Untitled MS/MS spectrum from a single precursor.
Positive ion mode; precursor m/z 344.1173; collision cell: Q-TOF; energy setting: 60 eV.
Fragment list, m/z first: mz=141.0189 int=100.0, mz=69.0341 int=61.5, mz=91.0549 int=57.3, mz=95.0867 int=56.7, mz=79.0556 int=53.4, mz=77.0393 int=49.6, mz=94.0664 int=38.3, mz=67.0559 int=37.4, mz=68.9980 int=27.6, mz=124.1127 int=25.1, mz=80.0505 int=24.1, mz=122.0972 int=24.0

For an [M+H]+ ion, the uncharged species has mass 344.1173 - 1.0073 = 343.1100 Da.
Of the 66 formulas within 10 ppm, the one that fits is C15H21NO6S (+3.1 ppm, RDBE 6).
So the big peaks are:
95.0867 C7H11+, loss of C8H11NO6S
91.0549 C7H7+, loss of C8H15NO6S
79.0556 C6H7+, loss of C9H15NO6S
77.0393 C6H5+, loss of C9H17NO6S
69.0341 C4H5O+, loss of C11H17NO5S
Everything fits COCC1(C2CCC2)CN(S(=O)(=O)c2cc(C(=O)O)oc2C)C1, a C15H21NO6S molecule.
